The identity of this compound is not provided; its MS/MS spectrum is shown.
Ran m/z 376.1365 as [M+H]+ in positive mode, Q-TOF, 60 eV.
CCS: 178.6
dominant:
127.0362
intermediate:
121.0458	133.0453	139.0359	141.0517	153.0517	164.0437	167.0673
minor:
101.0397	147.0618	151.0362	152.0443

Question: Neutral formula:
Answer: C20H19F2NO4
Question: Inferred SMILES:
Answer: O=C(Nc1cccc2c1OCCO2)C1(c2ccc(F)cc2F)CCOCC1
